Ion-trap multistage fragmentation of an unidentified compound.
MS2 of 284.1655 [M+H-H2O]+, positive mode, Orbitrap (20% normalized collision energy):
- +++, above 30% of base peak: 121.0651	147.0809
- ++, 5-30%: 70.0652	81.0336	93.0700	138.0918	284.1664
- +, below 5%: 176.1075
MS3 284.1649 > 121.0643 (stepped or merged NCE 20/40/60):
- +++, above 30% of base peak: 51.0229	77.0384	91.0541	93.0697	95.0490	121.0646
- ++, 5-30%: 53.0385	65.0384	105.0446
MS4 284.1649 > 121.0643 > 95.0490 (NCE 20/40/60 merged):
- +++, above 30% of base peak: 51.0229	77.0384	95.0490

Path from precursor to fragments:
C18H22NO2+ -(C10H13NO)-> C8H9O+ -(C2H2)-> C6H7O+
1. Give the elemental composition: C18H23NO3
2. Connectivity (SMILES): CC(O)(CNC(=O)CCCc1ccccc1)Cc1ccco1
